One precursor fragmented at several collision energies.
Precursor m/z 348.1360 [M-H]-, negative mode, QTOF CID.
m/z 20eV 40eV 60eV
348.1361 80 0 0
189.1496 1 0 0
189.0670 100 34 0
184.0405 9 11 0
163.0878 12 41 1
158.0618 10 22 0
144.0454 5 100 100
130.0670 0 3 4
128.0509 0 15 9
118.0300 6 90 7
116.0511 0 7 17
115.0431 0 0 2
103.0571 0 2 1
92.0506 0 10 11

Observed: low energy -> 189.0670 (C10H9N2O2-) base peak; high energy -> 144.0454 (C9H6NO-) base peak.
Fragment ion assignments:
189.0670 C10H9N2O2-, 184.0405 C11H6NO2-, 163.0878 C9H11N2O-, 158.0618 C10H8NO-, 144.0454 C9H6NO-, 128.0509 C9H6N-, 118.0300 C7H4NO-, 116.0511 C8H6N-
What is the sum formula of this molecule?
C20H19N3O3
Structural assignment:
CCNC(=O)c1cccc(NC(=O)Cn2c(=O)ccc3ccccc32)c1
